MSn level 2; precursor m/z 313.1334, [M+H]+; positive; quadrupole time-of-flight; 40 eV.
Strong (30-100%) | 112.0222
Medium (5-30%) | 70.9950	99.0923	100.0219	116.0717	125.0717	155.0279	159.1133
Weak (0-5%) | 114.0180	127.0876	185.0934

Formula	C13H20N4O3S
Smiles	s1c(CNC(=O)N2CCN(C(=O)COC)CC2)cnc1C
